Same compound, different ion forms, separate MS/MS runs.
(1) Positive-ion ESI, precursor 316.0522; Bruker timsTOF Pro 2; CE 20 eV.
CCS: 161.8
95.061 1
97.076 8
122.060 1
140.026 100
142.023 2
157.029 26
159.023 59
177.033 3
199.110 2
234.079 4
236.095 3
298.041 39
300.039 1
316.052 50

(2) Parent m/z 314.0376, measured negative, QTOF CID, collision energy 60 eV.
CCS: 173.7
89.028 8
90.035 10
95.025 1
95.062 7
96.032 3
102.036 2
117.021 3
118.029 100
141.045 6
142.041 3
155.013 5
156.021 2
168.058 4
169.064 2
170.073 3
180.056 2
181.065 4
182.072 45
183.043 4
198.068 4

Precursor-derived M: 315.0449 from 316.0522 as [M+H]+, 315.0449 from 314.0376 as [M-H]-.
{"formula": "C12H14ClN3O3S", "fragments": "from the [M+H]+ precursor, 298.041 C12H13ClN3O2S+, 159.023 C5H7N2O2S+, 140.026 C7H7ClN+, 97.076 C5H9N2+", "smiles": "Cc1nc(S(=O)(=O)Nc2cccc(CO)c2Cl)cn1C", "name": "N-[2-chloro-3-(hydroxymethyl)phenyl]-1,2-dimethyl-1H-imidazole-4-sulfonamide"}
